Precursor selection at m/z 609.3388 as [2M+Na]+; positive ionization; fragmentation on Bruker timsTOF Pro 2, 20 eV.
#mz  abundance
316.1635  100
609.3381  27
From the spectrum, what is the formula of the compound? C15H23N3O3.
